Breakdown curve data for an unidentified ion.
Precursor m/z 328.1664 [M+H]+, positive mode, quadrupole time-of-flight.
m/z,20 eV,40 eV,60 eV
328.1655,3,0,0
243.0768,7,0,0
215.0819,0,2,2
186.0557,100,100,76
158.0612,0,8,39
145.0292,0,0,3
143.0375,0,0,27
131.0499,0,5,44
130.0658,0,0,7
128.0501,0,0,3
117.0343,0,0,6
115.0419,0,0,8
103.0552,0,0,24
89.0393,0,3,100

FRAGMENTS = 186.0557 C11H8NO2+, 158.0612 C10H8NO+, 143.0375 C9H5NO+
FORMULA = C18H21N3O3
SMILES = Cn1cc(C(=O)NCC(=O)NC2CCCC2)c2ccccc2c1=O
